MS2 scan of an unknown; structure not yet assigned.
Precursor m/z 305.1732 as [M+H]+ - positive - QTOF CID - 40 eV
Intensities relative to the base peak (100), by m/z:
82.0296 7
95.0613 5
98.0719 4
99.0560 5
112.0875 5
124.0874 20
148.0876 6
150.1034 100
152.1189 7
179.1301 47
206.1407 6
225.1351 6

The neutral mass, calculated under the [M+H]+ assumption, is 305.1732 - 1.0073 = 304.1659 Da.
The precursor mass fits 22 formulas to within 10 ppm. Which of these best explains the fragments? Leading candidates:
C11H21FN6O3 0.0 ppm, 100%
C12H25N4O3P -1.7 ppm, 97%
C14H20N6O2 +3.8 ppm, 100%
C14H28N2OS2 +5.3 ppm, 95%
C13H24N2O6 +8.2 ppm, 97%
Equally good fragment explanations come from C14H20N6O2 and C11H21FN6O3. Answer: C14H20N6O2, with +3.8 ppm error and RDBE 8.
Interpretation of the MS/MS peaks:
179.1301 C9H15N4+, loss of C5H6N2O2
152.1189 C8H14N3+, loss of C6H7N3O2
150.1034 C8H12N3+, loss of C6H9N3O2
124.0874 C6H10N3+, loss of C8H11N3O2
82.0296 C4H4NO+, loss of C10H17N5O
On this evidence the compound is 2-({2-ethyl-5H,6H,7H,8H-[1,2,4]triazolo[1,5-a]pyridin-6-yl}amino)-N-(3-methyl-1,2-oxazol-5-yl)acetamide (C14H20N6O2), SMILES CCc1nc2n(n1)CC(NCC(=O)Nc1cc(C)no1)CC2.
